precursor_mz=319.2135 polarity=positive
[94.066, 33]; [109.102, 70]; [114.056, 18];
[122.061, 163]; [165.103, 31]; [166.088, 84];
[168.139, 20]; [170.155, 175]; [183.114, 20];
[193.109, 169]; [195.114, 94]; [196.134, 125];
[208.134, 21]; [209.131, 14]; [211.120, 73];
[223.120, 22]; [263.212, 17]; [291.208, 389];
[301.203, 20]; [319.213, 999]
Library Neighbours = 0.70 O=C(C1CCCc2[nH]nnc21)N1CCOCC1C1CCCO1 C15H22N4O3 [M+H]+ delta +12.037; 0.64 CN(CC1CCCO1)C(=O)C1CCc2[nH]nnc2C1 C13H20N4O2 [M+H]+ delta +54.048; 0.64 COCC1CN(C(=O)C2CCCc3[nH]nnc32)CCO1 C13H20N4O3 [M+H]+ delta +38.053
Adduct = [M+H]+
Candidate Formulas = C10H26N10S (-0.1 ppm), C14H27FN4O3 (-1.6 ppm), C17H26N4O2 (+2.0 ppm), C16H30O6 (+6.2 ppm), C14H30N4O2S (-8.6 ppm); 13 CHNOPSFCl formulas within 10 ppm
Formula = C17H26N4O2
Precursor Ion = C17H27N4O2+
Fragments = 211.120 C9H15N4O2+, 196.134 C11H18NO2+, 193.109 C9H13N4O+, 170.155 C10H20NO+, 166.088 C9H12NO2+, 122.061 C7H8NO+, 109.102 C8H13+, 94.066 C6H8N+
Smiles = C(=O)(C1CCCc2[nH]nnc21)N1CCOC(C2CCCCC2)C1
Name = 4-(2-cyclohexylmorpholine-4-carbonyl)-4,5,6,7-tetrahydro-1H-1,2,3-benzotriazole
Instrument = Bruker timsTOF Pro 2
Collision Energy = 20 eV
Ccs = 184.4
